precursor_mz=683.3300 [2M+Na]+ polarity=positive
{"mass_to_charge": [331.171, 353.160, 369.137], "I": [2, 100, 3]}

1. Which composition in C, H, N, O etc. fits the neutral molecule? C17H22N4O3
2. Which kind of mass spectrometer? Bruker timsTOF Pro 2
3. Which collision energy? 20/40/60 eV combined
4. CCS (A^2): 251.4
